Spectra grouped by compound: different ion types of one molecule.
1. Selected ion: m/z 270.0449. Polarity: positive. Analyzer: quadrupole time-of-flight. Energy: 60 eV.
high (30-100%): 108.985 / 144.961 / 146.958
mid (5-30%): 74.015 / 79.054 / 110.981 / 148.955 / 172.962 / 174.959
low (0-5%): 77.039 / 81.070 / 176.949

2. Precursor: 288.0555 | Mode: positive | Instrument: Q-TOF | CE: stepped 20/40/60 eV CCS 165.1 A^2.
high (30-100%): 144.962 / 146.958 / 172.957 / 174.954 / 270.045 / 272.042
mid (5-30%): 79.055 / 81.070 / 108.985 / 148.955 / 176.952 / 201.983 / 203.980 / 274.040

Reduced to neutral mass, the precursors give 287.0482 from 270.0449 as [M+H-H2O]+; 287.0482 from 288.0555 as [M+H]+.
formula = C13H15Cl2NO2
fragments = from the [M+H-H2O]+ precursor, 144.961 C6H3Cl2+; 108.985 C6H2Cl+; 81.070 C6H9+; 79.054 C6H7+; 74.015 C6H2+
smiles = CC1(O)CCN(C(=O)c2cc(Cl)cc(Cl)c2)CC1
name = 1-(3,5-dichlorobenzoyl)-4-methylpiperidin-4-ol
